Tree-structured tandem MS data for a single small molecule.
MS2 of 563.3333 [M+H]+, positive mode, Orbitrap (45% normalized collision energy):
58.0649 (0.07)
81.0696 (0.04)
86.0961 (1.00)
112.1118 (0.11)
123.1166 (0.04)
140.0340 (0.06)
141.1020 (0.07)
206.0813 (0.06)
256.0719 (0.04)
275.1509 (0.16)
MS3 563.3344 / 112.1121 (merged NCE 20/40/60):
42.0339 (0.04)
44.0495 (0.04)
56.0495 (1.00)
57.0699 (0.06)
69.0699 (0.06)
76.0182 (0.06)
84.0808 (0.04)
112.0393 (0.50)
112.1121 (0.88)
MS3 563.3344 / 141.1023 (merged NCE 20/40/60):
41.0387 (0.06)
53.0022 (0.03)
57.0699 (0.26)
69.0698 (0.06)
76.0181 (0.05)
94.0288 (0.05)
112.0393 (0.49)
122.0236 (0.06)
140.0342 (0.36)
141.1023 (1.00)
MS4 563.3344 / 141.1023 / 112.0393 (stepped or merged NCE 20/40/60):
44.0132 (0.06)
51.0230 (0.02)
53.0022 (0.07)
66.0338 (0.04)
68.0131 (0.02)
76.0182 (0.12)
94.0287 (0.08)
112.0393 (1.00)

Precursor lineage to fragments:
C31H43N6O4+, minus C24H29N5O4 gives C7H14N+
C31H43N6O4+, minus C24H30N4O3 gives C7H13N2O+
Formula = C31H42N6O4
Smiles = CCN1C(C)(C)CC(Oc2ccc(C(=O)Nc3ccc(NC(=O)Nc4cc(C(C)(C)C)on4)cc3)nc2)CC1(C)C
